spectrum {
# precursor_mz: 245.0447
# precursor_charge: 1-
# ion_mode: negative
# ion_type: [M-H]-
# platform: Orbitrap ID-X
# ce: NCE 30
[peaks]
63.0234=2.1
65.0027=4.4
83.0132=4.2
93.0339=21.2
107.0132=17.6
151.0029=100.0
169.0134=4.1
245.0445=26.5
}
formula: C13H10O5
smiles: O=C(c1ccc(O)cc1)c1c(O)cc(O)cc1O
name: iriflophenone
reported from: Iris potaninii, Iris domestica
